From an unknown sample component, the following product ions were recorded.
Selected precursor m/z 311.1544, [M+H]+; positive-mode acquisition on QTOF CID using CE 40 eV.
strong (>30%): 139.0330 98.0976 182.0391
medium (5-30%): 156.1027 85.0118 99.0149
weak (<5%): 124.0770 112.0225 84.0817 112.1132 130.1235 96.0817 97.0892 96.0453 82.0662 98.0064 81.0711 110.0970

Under [M+H]+, neutral M equals 311.1544 - 1.0073 = 310.1471 Da.
Candidate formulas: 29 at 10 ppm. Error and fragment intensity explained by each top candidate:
C14H22N4O2S +2.5 ppm, 100%
C12H24FN2O4P +4.4 ppm, 92%
C11H20F2N4O4 +6.0 ppm, 100%
Tied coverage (C14H22N4O2S / C11H20F2N4O4). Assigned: C14H22N4O2S | +2.5 ppm | RDBE 6
Identify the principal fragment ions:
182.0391 C7H8N3OS+, loss of C7H15NO
156.1027 C8H14NO2+, loss of C6H9N3S
139.0330 C6H7N2S+, loss of C8H16N2O2
130.1235 C7H16NO+, loss of C7H7N3OS
124.0770 C7H10NO+, loss of C7H13N3OS
112.1132 C7H14N+, loss of C7H9N3O2S
98.0976 C6H12N+, loss of C8H11N3O2S
96.0817 C6H10N+, loss of C8H13N3O2S
84.0817 C5H10N+, loss of C9H13N3O2S; tetrahydropyridinium (piperidine type)
Assign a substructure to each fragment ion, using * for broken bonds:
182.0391 *C(=O)NCc1nnc(C2CC2)s1
156.1027 *C(=O)N1CCCC(C)(OC)C1
139.0330 *Cc1nnc(C2CC2)s1
130.1235 *N1CCCC(C)(OC)C1
Our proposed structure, COC1(C)CCCN(C(=O)NCc2nnc(C3CC3)s2)C1, matches the formula C14H22N4O2S.
